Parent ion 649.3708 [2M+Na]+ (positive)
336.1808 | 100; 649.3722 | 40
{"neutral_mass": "313.1903", "formula": "C17H23N5O", "precursor_ion": "C34H46N10NaO2+", "rdbe": "9", "instrument": "Bruker timsTOF Pro 2", "collision_energy": "20 eV", "ccs": "245.2"}
